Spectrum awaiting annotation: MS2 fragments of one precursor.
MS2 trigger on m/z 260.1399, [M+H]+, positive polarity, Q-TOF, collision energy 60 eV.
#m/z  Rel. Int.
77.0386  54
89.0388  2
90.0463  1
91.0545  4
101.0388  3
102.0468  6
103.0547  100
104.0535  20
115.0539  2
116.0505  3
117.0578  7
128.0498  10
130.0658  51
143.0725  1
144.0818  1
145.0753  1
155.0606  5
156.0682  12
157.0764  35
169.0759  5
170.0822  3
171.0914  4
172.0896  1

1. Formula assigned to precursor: C14H18N3O2+
2. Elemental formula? C14H17N3O2
3. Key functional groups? amide, methoxy, benzene ring, imidazole
4. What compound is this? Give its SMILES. O(C)CC(=O)NCc1ccccc1-n1ccnc1C
